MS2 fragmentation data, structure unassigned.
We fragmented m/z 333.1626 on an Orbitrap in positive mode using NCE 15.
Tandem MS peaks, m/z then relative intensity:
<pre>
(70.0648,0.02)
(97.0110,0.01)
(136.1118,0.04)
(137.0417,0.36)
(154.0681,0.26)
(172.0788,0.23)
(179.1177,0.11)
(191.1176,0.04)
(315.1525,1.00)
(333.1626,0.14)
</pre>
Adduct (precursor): [M+H]+
Which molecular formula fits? C18H24N2O2S
Groups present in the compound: alcohol, urea, benzene ring, thiophene
Best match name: 3-{2-hydroxy-2-[(thiophen-3-yl)methyl]propyl}-1-(3-phenylpropyl)urea
Inferred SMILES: CC(O)(CNC(=O)NCCCc1ccccc1)Cc1ccsc1
